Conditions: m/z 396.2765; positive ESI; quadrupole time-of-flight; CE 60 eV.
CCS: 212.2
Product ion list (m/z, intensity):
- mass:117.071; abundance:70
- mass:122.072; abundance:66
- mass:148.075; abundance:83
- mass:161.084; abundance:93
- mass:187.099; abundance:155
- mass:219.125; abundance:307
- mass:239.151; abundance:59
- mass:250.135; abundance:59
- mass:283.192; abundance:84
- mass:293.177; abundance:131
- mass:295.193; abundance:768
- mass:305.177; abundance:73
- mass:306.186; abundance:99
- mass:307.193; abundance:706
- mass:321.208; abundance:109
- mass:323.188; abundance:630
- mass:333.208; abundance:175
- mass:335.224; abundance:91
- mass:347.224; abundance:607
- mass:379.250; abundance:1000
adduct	[M+H]+
formula	C23H33N5O
groups	methoxy; primary amine; aniline nitrogen; benzene ring; piperidine; pyrrolidine; pyrimidine
smiles	CCc1ccc(C2CCN(c3cc(N4CC(OC)CC4CN)ncn3)CC2)cc1
name	1-[(2S,4S)-1-{6-[4-(4-ethylphenyl)piperidin-1-yl]pyrimidin-4-yl}-4-methoxypyrrolidin-2-yl]methanamine
